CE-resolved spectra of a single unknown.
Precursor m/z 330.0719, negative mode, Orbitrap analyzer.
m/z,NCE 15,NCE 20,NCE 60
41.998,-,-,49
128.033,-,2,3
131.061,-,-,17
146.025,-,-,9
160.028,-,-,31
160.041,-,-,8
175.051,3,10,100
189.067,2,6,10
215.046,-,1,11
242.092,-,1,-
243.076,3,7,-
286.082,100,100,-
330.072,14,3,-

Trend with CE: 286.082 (C14H12N3O4-) dominant early, 175.051 (C9H7N2O2-) dominant late.
adduct	[M-H]-
formula	C15H13N3O6
smiles	O=C(O)CNc1cccc2c1C(=O)N(C1CCC(=O)NC1=O)C2=O
name	Thalidomide-NH-CH2-COOH
